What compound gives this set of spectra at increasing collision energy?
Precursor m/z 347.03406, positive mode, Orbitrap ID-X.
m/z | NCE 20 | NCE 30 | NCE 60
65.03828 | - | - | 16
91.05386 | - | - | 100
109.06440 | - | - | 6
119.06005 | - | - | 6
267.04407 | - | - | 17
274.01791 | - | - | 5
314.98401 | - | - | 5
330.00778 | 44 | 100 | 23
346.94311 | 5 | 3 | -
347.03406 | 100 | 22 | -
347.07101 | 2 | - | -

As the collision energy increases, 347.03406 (C17H13Cl2N2O2+) gives way to 91.05386 (C7H7+) as the dominant ion.
Q: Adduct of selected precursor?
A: [M+H]+
Q: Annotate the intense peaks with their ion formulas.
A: 330.00778 C17H10Cl2NO2+; 91.05386 C7H7+
Q: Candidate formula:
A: C17H12Cl2N2O2
Q: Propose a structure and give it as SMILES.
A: Cc1ccc(N=c2oc3c(Cl)cc(Cl)cc3cc2C(N)=O)cc1
Q: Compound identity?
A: (2Z)-6,8-dichloro-2-[(4-methylphenyl)imino]-2H-chromene-3-carboxamide
